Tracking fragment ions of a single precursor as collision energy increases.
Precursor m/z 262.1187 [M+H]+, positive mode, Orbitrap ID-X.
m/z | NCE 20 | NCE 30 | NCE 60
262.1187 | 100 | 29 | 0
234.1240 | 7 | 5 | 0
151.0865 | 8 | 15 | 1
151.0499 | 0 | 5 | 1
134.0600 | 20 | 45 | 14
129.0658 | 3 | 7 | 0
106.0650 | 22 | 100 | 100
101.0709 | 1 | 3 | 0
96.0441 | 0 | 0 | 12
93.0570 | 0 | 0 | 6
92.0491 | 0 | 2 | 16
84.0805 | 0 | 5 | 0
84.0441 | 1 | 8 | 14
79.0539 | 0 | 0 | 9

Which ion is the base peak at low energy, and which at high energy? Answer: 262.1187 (C13H16N3O3+) and 106.0650 (C7H8N+), respectively.
{"formula": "C13H15N3O3", "smiles": "O=C1CCC(NC(=O)CCc2cccnc2)C(=O)N1"}
